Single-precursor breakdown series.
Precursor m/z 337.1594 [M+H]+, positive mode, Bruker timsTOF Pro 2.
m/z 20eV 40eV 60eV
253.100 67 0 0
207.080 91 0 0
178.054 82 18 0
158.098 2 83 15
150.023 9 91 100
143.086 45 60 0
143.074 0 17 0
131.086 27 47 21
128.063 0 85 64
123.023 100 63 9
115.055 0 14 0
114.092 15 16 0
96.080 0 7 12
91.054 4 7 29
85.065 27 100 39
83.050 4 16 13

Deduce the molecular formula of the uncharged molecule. C17H24N2O3S
Suggested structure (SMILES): CN(C1CCOCC1)S(=O)(=O)N1CC=C(c2ccccc2)CC1
